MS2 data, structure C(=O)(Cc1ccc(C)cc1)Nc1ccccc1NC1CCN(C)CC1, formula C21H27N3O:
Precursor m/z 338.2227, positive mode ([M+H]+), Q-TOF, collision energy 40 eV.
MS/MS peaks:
98.097|100 C6H12N+, 70.065|14 C4H8N+, 96.082|3 C6H10N+, 105.071|3 C8H9+
